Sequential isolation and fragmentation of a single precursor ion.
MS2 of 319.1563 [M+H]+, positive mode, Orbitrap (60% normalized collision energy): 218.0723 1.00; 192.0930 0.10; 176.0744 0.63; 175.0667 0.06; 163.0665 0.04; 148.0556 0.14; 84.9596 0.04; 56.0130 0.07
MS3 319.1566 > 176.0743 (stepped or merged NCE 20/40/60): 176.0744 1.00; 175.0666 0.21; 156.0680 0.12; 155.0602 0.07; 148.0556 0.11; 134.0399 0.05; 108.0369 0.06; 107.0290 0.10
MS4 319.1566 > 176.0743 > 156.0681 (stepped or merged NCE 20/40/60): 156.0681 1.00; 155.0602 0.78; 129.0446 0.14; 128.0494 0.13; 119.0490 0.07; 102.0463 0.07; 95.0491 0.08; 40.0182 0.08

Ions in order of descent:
C16H20FN4O2+ -(C6H11N2O2)-> C10H9FN2+ -(FH)-> C10H8N2+
1. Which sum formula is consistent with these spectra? C16H19FN4O2
2. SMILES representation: CC1(NC(=O)NCc2ccc(-n3ccnc3)c(F)c2)CCOC1
3. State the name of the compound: 1-{[3-fluoro-4-(1H-imidazol-1-yl)phenyl]methyl}-3-(3-methyloxolan-3-yl)urea
